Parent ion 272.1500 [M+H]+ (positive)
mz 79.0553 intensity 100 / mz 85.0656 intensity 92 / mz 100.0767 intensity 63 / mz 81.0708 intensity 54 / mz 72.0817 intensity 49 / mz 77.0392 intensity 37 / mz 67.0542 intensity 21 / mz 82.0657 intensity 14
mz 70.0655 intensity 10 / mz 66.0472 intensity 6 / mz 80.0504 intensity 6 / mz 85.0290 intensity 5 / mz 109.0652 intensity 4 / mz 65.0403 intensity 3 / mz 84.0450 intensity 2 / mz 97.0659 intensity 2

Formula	C13H21NO5
Smiles	C1CCCOC1CC(=O)N1CC(C)OC(C(=O)O)C1
Instrument	Bruker timsTOF Pro 2
Collision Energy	60 eV
Ccs	160.3
